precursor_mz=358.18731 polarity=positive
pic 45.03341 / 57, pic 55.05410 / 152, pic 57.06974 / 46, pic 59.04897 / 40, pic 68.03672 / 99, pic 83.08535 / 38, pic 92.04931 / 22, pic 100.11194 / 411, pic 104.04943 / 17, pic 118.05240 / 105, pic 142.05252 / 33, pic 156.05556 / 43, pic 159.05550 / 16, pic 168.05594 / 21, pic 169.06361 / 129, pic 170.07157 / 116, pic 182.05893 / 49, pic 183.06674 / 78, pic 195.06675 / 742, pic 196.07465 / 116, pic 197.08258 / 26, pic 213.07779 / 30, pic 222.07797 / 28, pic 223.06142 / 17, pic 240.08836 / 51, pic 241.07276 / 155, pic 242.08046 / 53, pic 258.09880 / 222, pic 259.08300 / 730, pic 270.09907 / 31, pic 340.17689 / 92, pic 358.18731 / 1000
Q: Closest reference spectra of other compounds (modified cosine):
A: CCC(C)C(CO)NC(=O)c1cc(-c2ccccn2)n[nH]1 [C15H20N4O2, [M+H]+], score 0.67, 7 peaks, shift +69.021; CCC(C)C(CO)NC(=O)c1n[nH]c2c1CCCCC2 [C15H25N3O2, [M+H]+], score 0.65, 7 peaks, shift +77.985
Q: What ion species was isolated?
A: [M+H]+
Q: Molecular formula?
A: C18H23N5O3
Q: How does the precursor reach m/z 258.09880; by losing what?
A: C6H12O
Q: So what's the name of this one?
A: Olorinab
Q: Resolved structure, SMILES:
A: CC(C)(C)C(CO)NC(=O)c1nn(-c2c[n+]([O-])ccn2)c2c1CC1CC21
Q: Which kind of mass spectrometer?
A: Orbitrap ID-X
Q: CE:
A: stepped or merged NCE 15/20/30/60
